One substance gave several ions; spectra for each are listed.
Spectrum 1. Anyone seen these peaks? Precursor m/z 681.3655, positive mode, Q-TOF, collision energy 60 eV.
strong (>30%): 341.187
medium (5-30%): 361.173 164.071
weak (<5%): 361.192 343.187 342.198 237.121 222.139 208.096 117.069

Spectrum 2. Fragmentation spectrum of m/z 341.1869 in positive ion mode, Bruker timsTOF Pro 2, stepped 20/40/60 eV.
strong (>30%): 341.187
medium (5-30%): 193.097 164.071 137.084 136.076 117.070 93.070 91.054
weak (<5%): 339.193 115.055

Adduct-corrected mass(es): 340.1791 from 681.3655 as [2M+H]+; 340.1796 from 341.1869 as [M+H]+.
Which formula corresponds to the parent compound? C20H24N2O3
Which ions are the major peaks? from the [M+H]+ precursor, 164.071 C9H10NO2+; 137.084 C8H11NO+; 136.076 C8H10NO+; 117.070 C9H9+; 91.054 C7H7+
What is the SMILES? CC(C)c1cc(C(=O)N2CCOC(Cc3ccccc3)C2)cc(O)n1
